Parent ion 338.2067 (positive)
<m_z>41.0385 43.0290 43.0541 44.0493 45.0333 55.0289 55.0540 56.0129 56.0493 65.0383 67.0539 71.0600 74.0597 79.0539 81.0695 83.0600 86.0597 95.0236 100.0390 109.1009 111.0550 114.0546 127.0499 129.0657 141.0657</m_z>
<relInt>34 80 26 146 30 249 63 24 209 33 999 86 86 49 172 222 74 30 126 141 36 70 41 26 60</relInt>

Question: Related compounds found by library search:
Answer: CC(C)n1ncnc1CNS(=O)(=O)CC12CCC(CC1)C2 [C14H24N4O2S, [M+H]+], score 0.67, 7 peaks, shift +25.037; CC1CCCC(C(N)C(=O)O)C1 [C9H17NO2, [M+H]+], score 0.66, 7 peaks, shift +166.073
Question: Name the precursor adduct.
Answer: [M+H]+
Question: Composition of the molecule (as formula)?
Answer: C17H27N3O4
Question: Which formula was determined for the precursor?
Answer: C17H28N3O4+
Question: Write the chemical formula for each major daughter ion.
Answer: 83.0600 C4H7N2+; 81.0695 C6H9+; 67.0539 C5H7+; 56.0493 C3H6N+; 55.0289 C2H3N2+
Question: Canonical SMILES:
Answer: CCc1noc(COCC(=O)N2CCOC3(CCCCCC3)C2)n1
Question: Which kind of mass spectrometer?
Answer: Orbitrap ID-X
Question: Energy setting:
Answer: NCE 60%
